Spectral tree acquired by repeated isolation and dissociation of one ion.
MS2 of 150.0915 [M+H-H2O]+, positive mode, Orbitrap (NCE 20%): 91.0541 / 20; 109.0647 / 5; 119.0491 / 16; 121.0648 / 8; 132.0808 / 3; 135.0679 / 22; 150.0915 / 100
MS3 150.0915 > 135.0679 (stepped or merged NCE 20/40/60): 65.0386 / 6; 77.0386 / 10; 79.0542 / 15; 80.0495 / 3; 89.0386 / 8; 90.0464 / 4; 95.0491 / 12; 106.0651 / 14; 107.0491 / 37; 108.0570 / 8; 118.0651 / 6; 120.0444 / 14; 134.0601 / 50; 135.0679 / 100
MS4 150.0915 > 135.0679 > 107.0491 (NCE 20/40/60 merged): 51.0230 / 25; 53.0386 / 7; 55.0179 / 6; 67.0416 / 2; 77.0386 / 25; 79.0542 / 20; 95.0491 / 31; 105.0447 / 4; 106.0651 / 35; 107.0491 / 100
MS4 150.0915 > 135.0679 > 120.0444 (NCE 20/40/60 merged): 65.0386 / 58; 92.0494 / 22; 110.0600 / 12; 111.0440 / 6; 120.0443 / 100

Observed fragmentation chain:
C9H12NO+ -(CH3)-> C8H9NO+ -(CH2N)-> C7H7O+
C9H12NO+ -(CH3)-> C8H9NO+ -(CH3)-> C7H6NO+
What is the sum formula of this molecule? C9H13NO2. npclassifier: Alkaloids; Tyrosine alkaloids. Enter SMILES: Oc1ccc(C(O)CNC)cc1. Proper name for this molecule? (-)-Synephrine.
